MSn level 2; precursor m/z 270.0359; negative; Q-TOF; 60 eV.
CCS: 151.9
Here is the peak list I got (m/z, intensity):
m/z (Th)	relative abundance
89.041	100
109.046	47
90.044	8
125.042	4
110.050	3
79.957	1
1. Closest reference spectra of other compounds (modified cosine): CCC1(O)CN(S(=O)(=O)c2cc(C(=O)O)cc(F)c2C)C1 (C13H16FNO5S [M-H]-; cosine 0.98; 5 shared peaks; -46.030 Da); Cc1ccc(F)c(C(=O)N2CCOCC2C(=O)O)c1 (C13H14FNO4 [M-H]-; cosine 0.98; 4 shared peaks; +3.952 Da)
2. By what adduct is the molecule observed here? [M-H]-
3. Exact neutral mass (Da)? 271.0427
4. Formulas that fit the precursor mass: C10H10FN3O3S (+1.8 ppm), C8H15FNO4PS (-4.3 ppm), C8H7F2N7S (-7.4 ppm), C10H13ClF3NS (+8.3 ppm), C9H13Cl2F2N3 (-8.4 ppm); 35 CHNOPSFCl formulas within 10 ppm
5. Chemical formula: C10H10FN3O3S
6. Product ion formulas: 109.046 C7H6F-
7. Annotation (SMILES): Cc1nonc1NS(=O)(=O)c1cccc(F)c1C
